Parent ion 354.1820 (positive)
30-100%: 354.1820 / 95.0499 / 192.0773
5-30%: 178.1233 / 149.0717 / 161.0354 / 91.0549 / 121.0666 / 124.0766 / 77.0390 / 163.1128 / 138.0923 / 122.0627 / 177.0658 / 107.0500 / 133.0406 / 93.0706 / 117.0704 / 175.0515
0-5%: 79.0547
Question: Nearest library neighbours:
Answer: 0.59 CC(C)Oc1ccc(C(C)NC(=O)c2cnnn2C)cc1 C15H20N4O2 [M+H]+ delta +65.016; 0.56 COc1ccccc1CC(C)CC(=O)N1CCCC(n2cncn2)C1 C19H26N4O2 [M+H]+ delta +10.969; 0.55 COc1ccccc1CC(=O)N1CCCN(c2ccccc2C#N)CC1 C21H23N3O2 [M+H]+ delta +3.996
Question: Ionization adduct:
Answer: [M+H]+
Question: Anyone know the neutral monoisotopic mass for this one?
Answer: 353.1739
Question: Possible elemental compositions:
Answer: C20H23N3O3 (+2.2 ppm), C10H24FN9O2S (-3.0 ppm), C13H28FN5OS2 (+7.9 ppm), C14H28ClN3O5 (+8.4 ppm); 46 CHNOPSFCl formulas within 10 ppm
Question: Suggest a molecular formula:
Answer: C20H23N3O3
Question: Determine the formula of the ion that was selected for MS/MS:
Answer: C20H24N3O3+
Question: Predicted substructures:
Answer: amide, pyridine, furan
Question: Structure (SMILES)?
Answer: Cc1cc(C(=O)N2CCCCCC2c2ccc(C)o2)c2c(C)noc2n1
Question: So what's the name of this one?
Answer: 1-{3,6-dimethyl-[1,2]oxazolo[5,4-b]pyridine-4-carbonyl}-2-(5-methylfuran-2-yl)azepane
Question: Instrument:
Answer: Bruker timsTOF Pro 2
Question: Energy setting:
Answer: 20/40/60 eV combined
Question: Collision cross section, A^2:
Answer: 181.2
